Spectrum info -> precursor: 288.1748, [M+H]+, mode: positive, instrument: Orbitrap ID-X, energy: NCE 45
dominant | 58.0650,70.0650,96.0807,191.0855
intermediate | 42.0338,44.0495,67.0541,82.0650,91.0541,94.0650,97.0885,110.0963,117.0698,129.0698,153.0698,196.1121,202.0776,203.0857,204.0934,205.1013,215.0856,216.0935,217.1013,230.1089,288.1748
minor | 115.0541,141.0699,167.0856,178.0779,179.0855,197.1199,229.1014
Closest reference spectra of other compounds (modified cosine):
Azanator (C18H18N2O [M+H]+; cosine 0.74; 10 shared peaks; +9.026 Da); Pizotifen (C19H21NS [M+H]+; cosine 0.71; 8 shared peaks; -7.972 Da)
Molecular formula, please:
C21H21N
Elucidated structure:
CN1CCC(=C2c3ccccc3C=Cc3ccccc32)CC1
Record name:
Cyproheptadine
